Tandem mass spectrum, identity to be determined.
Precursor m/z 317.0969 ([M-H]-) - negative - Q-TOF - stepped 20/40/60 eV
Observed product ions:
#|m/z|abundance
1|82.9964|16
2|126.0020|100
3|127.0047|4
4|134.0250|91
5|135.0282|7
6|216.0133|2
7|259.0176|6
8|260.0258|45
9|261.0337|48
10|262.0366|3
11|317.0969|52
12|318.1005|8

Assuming [M-H]-, what neutral mass results? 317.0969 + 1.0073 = 318.1042 Da.
Formula: C16H18N2O3S, +1.1 ppm, RDBE 9 (one of 63 candidates at 10 ppm).
Main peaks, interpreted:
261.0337 C12H9N2O3S-, loss of butene (C4H8)
260.0258 C12H8N2O3S-, loss of C4H9
134.0250 C7H4NO2-, loss of C9H13NOS
126.0020 C5H4NOS-, loss of C11H13NO2
82.9964 C4H3S-, loss of C12H14N2O3
Explained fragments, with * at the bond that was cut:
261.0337 *Oc1ccccc1NC(=O)c1cc(C(N)=O)cs1
260.0258 *Oc1ccccc1NC(=O)c1cc(C(N)=O)cs1
134.0250 *Oc1ccccc1NC(*)=O
126.0020 *c1cc(C(N)=O)cs1
Everything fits CC(C)(C)Oc1ccccc1NC(=O)c1cc(C(N)=O)cs1, a C16H18N2O3S molecule.
